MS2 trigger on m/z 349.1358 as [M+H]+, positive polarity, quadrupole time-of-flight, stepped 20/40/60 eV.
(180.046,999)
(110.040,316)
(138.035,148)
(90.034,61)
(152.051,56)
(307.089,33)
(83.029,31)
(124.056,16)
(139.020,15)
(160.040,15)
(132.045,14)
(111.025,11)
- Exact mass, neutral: 348.1285
- Which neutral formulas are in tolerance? C18H18F2N2O3 (-0.1 ppm), C21H17FN2O2 (+3.2 ppm), C14H25N2O4PS (+3.6 ppm); 83 CHNOPSFCl formulas within 10 ppm
- Anyone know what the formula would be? C18H18F2N2O3
- What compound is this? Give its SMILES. CC(=O)Nc1cc(C(=O)Nc2cc(F)ccc2OC(C)C)ccc1F
